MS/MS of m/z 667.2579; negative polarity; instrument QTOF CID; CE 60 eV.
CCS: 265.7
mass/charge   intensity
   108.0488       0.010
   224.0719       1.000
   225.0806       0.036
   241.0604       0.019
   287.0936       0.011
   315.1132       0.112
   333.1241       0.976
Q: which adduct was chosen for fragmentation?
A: [2M-H]-
Q: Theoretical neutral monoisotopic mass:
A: 334.1317
Q: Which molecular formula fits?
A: C20H18N2O3
Q: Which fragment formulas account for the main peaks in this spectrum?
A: 333.1241 C20H17N2O3-, 315.1132 C20H15N2O2-, 224.0719 C14H10NO2-
Q: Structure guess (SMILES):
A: c1(Cc2ccccc2)ccc(O)c(NC(=O)c2ccn(C)c(=O)c2)c1
Q: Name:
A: N-(5-benzyl-2-hydroxyphenyl)-1-methyl-2-oxo-1,2-dihydropyridine-4-carboxamide
